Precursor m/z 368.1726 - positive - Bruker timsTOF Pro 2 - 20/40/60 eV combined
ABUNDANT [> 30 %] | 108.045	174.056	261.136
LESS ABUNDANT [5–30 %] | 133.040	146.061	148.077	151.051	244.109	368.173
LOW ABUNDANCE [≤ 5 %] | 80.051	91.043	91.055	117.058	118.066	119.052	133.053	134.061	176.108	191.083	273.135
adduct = [M+H]+
formula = C19H21N5O3
smiles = n1cc(CNC(=O)c2nnn(-c3ccc(OC(C)C)cc3)c2C)ccc1O
